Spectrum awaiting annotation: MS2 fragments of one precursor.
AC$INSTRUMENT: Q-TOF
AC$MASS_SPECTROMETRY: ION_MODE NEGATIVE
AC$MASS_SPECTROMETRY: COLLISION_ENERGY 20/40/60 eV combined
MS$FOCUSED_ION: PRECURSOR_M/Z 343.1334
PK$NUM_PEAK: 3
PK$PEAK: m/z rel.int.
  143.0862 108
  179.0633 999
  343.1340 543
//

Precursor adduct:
[M-H]-
Which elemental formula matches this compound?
C18H21ClN4O
Translate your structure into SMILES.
O=C(NCc1nncn1C1CC1)C1(c2ccc(Cl)cc2)CCCC1
